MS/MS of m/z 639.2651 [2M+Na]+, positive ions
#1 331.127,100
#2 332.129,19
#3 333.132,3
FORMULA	C15H20N2O5
PRECURSOR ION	C30H40N4NaO10+
INSTRUMENT	Bruker timsTOF Pro 2
COLLISION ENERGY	20/40/60 eV combined
CCS	247.0
